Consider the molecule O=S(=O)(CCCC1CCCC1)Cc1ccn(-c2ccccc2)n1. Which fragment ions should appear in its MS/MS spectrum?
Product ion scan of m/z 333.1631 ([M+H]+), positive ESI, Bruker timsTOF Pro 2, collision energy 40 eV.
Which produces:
+++ (> 30 %): 157.077
++ (5–30 %): 117.058 / 130.065
+ (≤ 5 %): 116.050
Collision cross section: 188.8
